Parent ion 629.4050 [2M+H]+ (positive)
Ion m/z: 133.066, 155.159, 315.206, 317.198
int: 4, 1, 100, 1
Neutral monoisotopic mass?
314.1994
Which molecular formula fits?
C19H26N2O2
Assign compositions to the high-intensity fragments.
315.206 C19H27N2O2+, 133.066 C9H9O+
SMILES:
CN1CCC2(CC1)CCN(C(=O)C1CC1c1cccc(O)c1)C2
Instrument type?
Bruker timsTOF Pro 2
Collision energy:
20/40/60 eV combined
